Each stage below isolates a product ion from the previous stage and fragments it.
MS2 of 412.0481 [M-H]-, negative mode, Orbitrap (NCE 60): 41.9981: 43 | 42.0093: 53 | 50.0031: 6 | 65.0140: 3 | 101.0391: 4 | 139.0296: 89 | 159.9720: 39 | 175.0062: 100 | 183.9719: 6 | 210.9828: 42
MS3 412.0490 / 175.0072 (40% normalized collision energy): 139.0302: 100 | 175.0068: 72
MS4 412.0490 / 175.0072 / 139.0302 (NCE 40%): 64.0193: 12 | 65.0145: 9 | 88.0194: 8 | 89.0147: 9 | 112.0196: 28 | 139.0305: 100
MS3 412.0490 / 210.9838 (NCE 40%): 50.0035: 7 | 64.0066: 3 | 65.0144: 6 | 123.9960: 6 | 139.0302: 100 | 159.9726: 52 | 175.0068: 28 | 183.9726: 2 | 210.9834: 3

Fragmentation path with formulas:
C18H12Cl2N7O-, minus C9H8ClN5O gives C9H4ClN2-, minus ClH gives C9H3N2-
C18H12Cl2N7O-, minus C9H7N5O gives C9H5Cl2N2-
Which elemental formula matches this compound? C18H13Cl2N7O
Compound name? rel-1-(2,4-dichlorophenyl)-N-[(R)-phenyl(1H-1,2,3,4-tetrazol-5-yl)methyl]-1H-pyrazole-3-carboxamide
Structure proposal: O=C(NC(c1ccccc1)c1nn[nH]n1)c1ccn(-c2ccc(Cl)cc2Cl)n1
